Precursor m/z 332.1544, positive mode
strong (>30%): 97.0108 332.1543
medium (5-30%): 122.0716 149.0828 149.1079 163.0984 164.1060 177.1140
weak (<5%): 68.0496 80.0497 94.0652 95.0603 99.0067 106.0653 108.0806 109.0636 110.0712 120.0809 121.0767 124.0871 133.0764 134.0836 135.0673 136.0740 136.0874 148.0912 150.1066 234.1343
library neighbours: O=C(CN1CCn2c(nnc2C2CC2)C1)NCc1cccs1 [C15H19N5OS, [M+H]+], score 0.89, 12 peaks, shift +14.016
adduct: [M+H]+
candidate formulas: C16H21N5OS (+1.3 ppm), C11H16F3N9 (-2.9 ppm), C13H19F2N5O3 (+4.6 ppm), C13H27F2NO2S2 (+6.0 ppm); 43 CHNOPSFCl formulas within 10 ppm
formula: C16H21N5OS
precursor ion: C16H22N5OS+
smiles: CN(Cc1ccsc1)C(=O)CN1CCn2c(nnc2C2CC2)C1
instrument: Bruker timsTOF Pro 2
collision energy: 20/40/60 eV combined
ccs: 176.5
